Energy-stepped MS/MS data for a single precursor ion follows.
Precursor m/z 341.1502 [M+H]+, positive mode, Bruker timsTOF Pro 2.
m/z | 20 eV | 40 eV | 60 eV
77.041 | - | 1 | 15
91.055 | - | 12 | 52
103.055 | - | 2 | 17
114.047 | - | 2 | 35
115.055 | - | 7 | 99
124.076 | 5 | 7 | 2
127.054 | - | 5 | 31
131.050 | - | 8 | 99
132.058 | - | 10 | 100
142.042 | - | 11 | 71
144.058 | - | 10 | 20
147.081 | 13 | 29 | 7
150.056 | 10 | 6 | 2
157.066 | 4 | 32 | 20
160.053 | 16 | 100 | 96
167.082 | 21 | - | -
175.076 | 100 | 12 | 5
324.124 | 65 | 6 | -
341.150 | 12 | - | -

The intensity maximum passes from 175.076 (C11H11O2+) at low energy to 132.058 (C9H8O+) at high energy.
What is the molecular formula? C19H20N2O4
Connectivity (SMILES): COc1ccc(C2CC2C(=O)Nc2cc(C(N)=O)ccc2OC)cc1
